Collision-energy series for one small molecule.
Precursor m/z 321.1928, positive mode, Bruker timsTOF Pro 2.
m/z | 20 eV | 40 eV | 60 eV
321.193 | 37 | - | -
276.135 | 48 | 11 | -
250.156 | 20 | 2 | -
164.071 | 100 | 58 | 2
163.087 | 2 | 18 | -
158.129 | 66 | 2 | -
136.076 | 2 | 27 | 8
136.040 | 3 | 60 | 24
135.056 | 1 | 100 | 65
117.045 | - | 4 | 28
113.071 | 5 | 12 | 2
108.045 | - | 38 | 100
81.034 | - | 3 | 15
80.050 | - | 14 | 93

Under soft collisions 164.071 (C9H10NO2+) leads; under hard collisions 108.045 (C6H6NO+) leads.
adduct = [M+H]+
fragments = 276.135 C14H18N3O3+; 250.156 C13H20N3O2+; 164.071 C9H10NO2+; 163.087 C9H11N2O+; 158.129 C7H16N3O+; 136.076 C8H10NO+; 136.040 C7H6NO2+; 135.056 C7H7N2O+
formula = C16H24N4O3
smiles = CCNC(=O)N1CCC(NC(=O)Cc2cccc(OCC)n2)C1
